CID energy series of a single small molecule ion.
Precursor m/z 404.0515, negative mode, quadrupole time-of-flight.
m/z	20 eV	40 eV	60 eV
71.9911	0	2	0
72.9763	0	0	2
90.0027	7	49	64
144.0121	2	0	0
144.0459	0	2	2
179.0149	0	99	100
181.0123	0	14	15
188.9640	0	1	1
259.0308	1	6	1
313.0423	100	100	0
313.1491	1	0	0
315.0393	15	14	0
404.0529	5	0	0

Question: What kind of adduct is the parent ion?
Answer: [M-H]-
Question: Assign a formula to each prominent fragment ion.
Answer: 313.0423 C13H14ClN2O3S-, 90.0027 C2H4NOS-
Question: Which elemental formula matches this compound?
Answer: C15H20ClN3O4S2
Question: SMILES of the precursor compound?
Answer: Clc1ccc(NC(=O)CCSCC(N)=O)cc1S(=O)(=O)N1CCCC1
